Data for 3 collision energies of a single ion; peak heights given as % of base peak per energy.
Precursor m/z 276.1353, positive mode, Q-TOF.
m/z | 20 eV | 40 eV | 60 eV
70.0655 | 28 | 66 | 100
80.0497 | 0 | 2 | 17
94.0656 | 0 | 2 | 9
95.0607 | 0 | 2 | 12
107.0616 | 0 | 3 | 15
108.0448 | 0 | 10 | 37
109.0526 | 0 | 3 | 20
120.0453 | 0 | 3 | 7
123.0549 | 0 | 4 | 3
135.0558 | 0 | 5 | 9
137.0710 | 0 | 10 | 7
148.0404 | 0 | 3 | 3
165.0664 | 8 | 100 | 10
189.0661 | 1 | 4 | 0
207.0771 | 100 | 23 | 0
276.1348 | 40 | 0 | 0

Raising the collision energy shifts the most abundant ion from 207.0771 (C10H11N2O3+) to 70.0655 (C4H8N+).
Question: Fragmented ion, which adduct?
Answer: [M+H]+
Question: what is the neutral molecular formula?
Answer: C14H17N3O3
Question: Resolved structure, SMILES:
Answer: O=C(CC1CCCN1)Nc1ccc2c(c1)OCC(=O)N2
Question: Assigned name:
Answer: N-(3-oxo-3,4-dihydro-2H-1,4-benzoxazin-7-yl)-2-(pyrrolidin-2-yl)acetamide
